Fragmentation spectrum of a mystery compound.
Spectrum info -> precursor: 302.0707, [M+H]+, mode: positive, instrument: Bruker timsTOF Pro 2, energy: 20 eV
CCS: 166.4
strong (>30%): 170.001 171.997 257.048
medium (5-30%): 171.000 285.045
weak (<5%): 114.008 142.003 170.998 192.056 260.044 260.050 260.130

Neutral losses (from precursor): H3N (ammonia) to 285.045, CH3NO (formamide (or NH3 + CO)) to 257.048. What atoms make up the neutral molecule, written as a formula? C12H13ClFN3O3. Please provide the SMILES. COc1ncc(C(=O)N2CC(F)CC2C(N)=O)cc1Cl. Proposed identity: (2S,4R)-1-(5-chloro-6-methoxypyridine-3-carbonyl)-4-fluoropyrrolidine-2-carboxamide.
